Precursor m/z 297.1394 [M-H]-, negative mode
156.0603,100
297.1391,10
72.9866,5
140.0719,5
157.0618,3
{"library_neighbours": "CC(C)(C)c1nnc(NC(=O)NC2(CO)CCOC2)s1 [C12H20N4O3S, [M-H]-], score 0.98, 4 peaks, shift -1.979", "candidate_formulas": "C13H28ClO3P (+0.7 ppm), C13H22N4O2S (+1.1 ppm), C11H24FN2O4P (+3.0 ppm); 25 CHNOPSFCl formulas within 10 ppm", "formula": "C13H22N4O2S", "fragments": "156.0603 C6H10N3S-; 140.0719 C7H10NO2-", "smiles": "CCCCc1nnc(NC(=O)NC2(CO)CCCC2)s1", "instrument": "Bruker timsTOF Pro 2", "collision_energy": "stepped 20/40/60 eV", "ccs": "189.1"}
